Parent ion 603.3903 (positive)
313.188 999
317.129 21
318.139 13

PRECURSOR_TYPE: [2M+Na]+. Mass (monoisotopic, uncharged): 290.1994. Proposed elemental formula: C17H26N2O2. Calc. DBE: 6. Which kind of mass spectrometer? Bruker timsTOF Pro 2. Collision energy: 20/40/60 eV combined. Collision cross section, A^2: 249.8.
